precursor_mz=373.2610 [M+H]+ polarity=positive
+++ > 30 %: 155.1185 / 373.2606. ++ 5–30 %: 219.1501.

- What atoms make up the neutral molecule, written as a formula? C21H32N4O2
- What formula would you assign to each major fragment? 219.1501 C13H19N2O+; 155.1185 C8H15N2O+
- Detected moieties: amide; tertiary amine; urea; benzene ring; piperidine
- Annotation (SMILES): Cc1ccc(C(=O)N2CCC(NC(=O)NCC3CCN(C)CC3)CC2)cc1
- Instrument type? Bruker timsTOF Pro 2
- Which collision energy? 20 eV
- Collision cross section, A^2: 185.6
